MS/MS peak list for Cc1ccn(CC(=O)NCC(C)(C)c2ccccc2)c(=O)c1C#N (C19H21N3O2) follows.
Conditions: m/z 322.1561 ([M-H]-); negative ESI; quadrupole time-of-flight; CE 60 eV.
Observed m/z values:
65.9983,9;
89.0147,55;
104.0383,29;
105.0226,17;
118.0294,45;
132.0334,100;
133.0416,36;
145.0413,26
